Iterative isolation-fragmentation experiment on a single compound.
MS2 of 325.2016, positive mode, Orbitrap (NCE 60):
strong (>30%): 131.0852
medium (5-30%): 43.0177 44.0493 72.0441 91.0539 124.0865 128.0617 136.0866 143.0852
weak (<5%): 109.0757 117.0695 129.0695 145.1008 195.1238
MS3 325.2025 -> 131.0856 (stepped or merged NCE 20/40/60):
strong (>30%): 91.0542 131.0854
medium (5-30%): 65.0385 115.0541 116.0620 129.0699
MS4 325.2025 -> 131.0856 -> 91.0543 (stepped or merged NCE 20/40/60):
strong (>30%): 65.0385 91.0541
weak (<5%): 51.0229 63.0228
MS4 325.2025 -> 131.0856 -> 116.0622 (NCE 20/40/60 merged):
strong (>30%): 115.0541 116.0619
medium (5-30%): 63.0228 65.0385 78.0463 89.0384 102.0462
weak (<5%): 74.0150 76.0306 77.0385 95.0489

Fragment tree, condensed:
C19H25N4O+ -(C9H14N4O)-> C10H11+ -(C3H4)-> C7H7+
C19H25N4O+ -(C9H14N4O)-> C10H11+ -(CH3)-> C9H8+
Question: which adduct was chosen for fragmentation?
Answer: [M+H]+
Question: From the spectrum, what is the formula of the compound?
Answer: C19H24N4O
Question: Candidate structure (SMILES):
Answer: CN(C(=O)Cn1nnc2c1CCCC2)C1CCCc2ccccc21
